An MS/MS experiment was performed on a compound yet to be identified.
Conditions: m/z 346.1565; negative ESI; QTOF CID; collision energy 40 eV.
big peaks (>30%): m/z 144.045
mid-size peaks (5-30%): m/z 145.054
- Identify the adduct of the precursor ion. [M-H]-
- Identify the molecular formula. C21H21N3O2
- Structure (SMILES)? O=C(NC1CCCN(c2ccccc2)C1)c1cc2ccccc2c(=O)[nH]1
